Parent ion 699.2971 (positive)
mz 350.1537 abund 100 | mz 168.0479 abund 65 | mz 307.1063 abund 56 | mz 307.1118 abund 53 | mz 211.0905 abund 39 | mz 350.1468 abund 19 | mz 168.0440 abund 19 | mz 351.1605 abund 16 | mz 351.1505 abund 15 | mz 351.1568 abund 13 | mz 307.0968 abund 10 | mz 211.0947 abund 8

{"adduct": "[2M+H]+", "formula": "C15H22F3N3OS", "fragments": "211.0905 C10H15N2OS+, 168.0479 C8H10NOS+", "rdbe": "5", "smiles": "CC(C)Cc1nc(C(=O)N2CCN(C(C)C(F)(F)F)CC2)cs1", "instrument": "Bruker timsTOF Pro 2", "collision_energy": "60 eV"}
